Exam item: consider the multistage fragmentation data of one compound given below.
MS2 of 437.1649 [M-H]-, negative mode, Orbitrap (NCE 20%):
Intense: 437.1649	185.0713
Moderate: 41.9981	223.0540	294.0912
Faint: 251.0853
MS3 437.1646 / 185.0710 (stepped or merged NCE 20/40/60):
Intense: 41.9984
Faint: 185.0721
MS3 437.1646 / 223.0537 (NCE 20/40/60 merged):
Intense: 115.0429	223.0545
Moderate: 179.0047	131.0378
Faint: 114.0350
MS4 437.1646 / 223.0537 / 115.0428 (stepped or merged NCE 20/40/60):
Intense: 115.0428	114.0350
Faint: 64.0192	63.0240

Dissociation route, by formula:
C23H25N4O3S-, minus C13H14N2O gives C10H11N2O2S-, minus C2H6NO2S gives C8H5N-
{"formula": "C23H26N4O3S", "smiles": "CCn1c(C(=O)NCCc2c[nH]c3ccccc23)cc2cc(S(=O)(=O)N(C)C)ccc21", "name": "5-(DIMETHYLSULFAMOYL)-1-ETHYL-N-[2-(1H-INDOL-3-YL)ETHYL]-1H-INDOLE-2-CARBOXAMIDE"}
